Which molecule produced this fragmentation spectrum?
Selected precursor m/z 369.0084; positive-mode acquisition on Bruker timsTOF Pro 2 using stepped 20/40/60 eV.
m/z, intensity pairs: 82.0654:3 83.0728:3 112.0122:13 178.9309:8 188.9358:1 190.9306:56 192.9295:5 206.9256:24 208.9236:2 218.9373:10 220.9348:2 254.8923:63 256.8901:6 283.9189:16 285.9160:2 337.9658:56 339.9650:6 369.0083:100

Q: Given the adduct [M+H]+, what is the neutral mass? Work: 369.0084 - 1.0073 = 368.0011 Da.
Allowing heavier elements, C12H15BrF2N2O2S fits at +1.5 ppm (RDBE 5).
Reading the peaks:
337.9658 C11H11BrF2NO2S+, loss of methylamine (CH5N)
283.9189 C7H5BrF2NO2S+, loss of C5H11N
254.8923 C6H2BrF2O2S+, loss of C6H14N2
190.9306 C6H2BrF2+, loss of C6H14N2O2S
112.0122 C6H2F2+, loss of C6H14BrN2O2S
Structural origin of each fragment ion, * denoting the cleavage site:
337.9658 *C1CCN(S(=O)(=O)c2cc(Br)c(F)cc2F)CC1
254.8923 *S(=O)(=O)c1cc(Br)c(F)cc1F
190.9306 *c1cc(Br)c(F)cc1F
112.0122 *c1cc(*)c(F)cc1F
Conclusion: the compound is CNC1CCN(S(=O)(=O)c2cc(Br)c(F)cc2F)CC1, formula C12H15BrF2N2O2S.
